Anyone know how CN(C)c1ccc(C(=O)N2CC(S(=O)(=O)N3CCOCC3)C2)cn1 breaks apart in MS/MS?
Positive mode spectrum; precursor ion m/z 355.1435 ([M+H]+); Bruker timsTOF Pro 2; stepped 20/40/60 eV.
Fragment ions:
94.0656, 3
107.0605, 4 "C6H7N2+"
121.0765, 12 "C7H9N2+"
122.0842, 41 "C7H10N2+"
135.0555, 4 "C7H7N2O+"
135.0920, 3 "C8H11N2+"
147.0553, 5 "C8H7N2O+"
149.0712, 11 "C8H9N2O+"
150.1116, 3
151.0870, 3 "C8H11N2O+"
162.1032, 3 "C9H12N3+"
175.0741, 5
178.0980, 15 "C9H12N3O+"
190.0979, 32 "C10H12N3O+"
204.1134, 7 "C11H14N3O+"
355.1440, 100 "C15H23N4O4S+"
